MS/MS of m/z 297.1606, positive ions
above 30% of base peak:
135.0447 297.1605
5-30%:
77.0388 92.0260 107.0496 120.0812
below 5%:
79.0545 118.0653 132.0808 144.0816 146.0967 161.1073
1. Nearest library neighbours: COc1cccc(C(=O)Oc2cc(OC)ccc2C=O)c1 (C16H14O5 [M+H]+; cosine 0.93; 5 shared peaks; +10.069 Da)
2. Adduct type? [M+H]+
3. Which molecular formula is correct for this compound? C18H20N2O2
4. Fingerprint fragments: 135.0447 = methylenedioxybenzyl or methoxybenzoyl; 77.0388 = phenyl
5. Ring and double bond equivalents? 10
6. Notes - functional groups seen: amide; methoxy; benzene ring; pyridine; piperidine
7. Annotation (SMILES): COc1ccc(C(=O)N2CCC(c3ccncc3)CC2)cc1
8. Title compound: 4-[1-(4-methoxybenzoyl)piperidin-4-yl]pyridine
9. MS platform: Bruker timsTOF Pro 2
10. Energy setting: 20/40/60 eV combined
11. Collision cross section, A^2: 181.9
